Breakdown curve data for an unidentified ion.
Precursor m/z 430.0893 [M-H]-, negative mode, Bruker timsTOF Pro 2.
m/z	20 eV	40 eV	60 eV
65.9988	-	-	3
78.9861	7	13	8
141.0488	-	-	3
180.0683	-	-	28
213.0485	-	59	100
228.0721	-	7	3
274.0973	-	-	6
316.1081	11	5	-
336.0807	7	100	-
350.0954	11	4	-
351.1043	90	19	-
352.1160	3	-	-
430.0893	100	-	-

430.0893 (C20H20N3O4S2-) rules the low-energy spectrum, and 213.0485 (C12H9N2S-) rules the high-energy one.
fragments	351.1043 C19H17N3O2S-, 350.0954 C19H16N3O2S-, 336.0807 C18H14N3O2S-, 213.0485 C12H9N2S-, 78.9861 CH3O2S-
formula	C20H21N3O4S2
smiles	CC1Cc2cc(-c3csc(CC(=O)NCc4ccco4)n3)ccc2N1S(C)(=O)=O
